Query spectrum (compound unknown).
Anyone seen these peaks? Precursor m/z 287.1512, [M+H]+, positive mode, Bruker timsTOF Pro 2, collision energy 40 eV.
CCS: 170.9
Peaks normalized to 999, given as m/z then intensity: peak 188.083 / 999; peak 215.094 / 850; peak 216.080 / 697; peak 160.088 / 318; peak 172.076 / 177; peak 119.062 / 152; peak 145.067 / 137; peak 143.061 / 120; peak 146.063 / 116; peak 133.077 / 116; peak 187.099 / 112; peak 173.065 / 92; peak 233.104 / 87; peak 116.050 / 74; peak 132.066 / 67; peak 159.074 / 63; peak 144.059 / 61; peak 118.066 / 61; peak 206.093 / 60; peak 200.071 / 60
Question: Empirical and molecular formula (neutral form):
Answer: C15H18N4O2
Question: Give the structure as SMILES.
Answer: C(NC(=O)c1cc(C2CC2)nc2c1c(=O)[nH]n2C)C1CC1
